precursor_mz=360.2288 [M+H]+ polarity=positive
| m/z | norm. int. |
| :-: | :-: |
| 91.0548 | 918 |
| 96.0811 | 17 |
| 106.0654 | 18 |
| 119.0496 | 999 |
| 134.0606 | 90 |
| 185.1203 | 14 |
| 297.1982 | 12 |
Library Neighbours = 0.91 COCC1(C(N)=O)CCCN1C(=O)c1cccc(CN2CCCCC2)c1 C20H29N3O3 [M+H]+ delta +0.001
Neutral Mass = 359.2209
Candidate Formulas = C12H31ClFN7O2 (+1.0 ppm), C20H29N3O3 (+1.8 ppm), C18H26FN7 (-5.1 ppm), C15H27F2N7O (-8.3 ppm); 28 CHNOPSFCl formulas within 10 ppm
Formula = C20H29N3O3
Fragments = 134.0606 C8H8NO+, 119.0496 C8H7O+, 91.0548 C7H7+
Smiles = NC(=O)CC1(O)CCCN(Cc2cccc(C(=O)N3CCCCC3)c2)C1
Instrument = Bruker timsTOF Pro 2
Collision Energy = 60 eV
Ccs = 185.4
